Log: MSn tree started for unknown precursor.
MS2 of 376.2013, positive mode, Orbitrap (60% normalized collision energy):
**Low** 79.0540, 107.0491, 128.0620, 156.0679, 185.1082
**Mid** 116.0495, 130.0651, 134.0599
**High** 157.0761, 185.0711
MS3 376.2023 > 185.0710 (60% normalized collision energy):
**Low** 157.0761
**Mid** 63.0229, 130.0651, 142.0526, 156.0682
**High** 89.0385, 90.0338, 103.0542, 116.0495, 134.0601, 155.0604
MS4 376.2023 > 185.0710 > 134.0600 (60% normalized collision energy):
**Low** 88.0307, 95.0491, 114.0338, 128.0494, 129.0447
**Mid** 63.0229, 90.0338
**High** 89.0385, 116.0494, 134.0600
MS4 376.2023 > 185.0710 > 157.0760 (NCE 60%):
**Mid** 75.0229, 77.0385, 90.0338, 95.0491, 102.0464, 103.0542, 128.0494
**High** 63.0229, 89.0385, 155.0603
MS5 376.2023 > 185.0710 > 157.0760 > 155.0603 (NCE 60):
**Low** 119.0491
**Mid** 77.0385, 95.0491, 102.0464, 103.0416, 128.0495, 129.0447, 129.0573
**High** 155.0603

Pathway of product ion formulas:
C23H26N3O2+ -(C12H17NO)-> C11H9N2O+ -(C3HN)-> C8H8NO+
C23H26N3O2+ -(C12H17NO)-> C11H9N2O+ -(CO)-> C10H9N2+ -(H2)-> C10H7N2+
Ion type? [M+H]+. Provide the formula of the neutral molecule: C23H25N3O2. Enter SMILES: Cc1ccn(-c2ccc(C(=O)N3CCC(COc4ccccc4)CC3)cc2)n1.
